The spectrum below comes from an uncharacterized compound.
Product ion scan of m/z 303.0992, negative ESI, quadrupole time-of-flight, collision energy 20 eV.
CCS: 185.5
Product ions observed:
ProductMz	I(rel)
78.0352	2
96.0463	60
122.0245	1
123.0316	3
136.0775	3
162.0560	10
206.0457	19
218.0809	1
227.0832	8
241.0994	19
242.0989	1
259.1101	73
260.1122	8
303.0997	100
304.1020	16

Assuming [M-H]-, subtracting the adduct gives 303.0992 + 1.0073 = 304.1065 Da for the neutral.
Considering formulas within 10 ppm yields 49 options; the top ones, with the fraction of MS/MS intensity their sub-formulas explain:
C15H16N2O5 +1.8 ppm, 89%
C10H17ClN6O3 +4.6 ppm, 89%
C9H17N6O4P +5.2 ppm, 89%
C10H16F4N2O4 +6.1 ppm, 85%
Equal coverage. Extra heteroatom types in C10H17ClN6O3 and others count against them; C15H16N2O5 stands (+1.8 ppm, RDBE 9).
The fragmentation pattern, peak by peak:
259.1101 C14H15N2O3-, loss of carbon dioxide (CO2)
241.0994 C14H13N2O2-, loss of CH2O3
227.0832 C13H11N2O2-, loss of C2H4O3
206.0457 C10H8NO4-, loss of C5H7NO
162.0560 C9H8NO2-, loss of C6H7NO3
136.0775 C8H10NO-, loss of C7H5NO4
96.0463 C5H6NO-, loss of C10H9NO4
Structure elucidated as COCc1cc(NC(=O)c2oc(C)nc2C)cc(C(=O)O)c1; its formula is C15H16N2O5.
